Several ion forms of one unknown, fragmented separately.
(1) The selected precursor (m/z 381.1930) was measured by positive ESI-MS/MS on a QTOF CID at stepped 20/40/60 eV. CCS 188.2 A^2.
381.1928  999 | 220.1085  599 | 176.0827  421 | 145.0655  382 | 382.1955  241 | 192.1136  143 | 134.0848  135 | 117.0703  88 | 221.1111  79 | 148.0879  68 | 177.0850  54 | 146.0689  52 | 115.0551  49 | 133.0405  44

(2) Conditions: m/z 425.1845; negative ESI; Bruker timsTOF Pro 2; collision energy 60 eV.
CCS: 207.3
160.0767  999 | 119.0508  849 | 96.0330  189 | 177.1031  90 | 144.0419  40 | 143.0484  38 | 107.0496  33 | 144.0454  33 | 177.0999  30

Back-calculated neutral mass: 380.1857 from 381.1930 as [M+H]+; 380.1863 from 425.1845 as [M+HCOO]-.
Formula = C21H24N4O3
Fragments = from the [M+HCOO]- precursor, 177.1031 C10H13N2O-, 160.0767 C10H10NO-, 144.0454 C9H6NO-, 143.0484 C10H7O-, 119.0508 C8H7O-
Smiles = CC(NC(=O)NCc1ccnc(N2CCOCC2)c1)c1cc2ccccc2o1
